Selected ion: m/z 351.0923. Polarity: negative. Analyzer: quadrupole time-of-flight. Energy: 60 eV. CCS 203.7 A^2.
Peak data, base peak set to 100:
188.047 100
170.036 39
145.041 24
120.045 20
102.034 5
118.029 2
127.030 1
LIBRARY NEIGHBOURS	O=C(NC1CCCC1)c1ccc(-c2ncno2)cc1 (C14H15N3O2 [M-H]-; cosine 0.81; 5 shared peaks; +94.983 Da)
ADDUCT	[M-H]-
CANDIDATE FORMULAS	C16H10F2N8 (-0.2 ppm), C18H16N4O2S (+0.5 ppm), C13H22FN2O4PS (-7.4 ppm), C13H14F2N8S (-9.8 ppm); 111 CHNOPSFCl formulas within 10 ppm
FORMULA	C18H16N4O2S
PRECURSOR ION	C18H15N4O2S-
FRAGMENTS	145.041 C8H5N2O-; 120.045 C7H6NO-; 102.034 C7H4N-
SMILES	Cc1ccc(-c2nnc(NC(=O)c3ccc(C(N)=O)cc3)s2)c(C)c1
